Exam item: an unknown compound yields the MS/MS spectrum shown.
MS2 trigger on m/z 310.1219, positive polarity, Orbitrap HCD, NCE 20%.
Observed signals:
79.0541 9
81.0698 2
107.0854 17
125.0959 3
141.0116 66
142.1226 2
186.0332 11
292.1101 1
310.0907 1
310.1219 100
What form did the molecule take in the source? [M+H]+. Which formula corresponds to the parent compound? C14H19N3O3S. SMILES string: C1C(CO)CC2CC(NC(=O)C(=O)Nc3cnc(C)s3)C12.
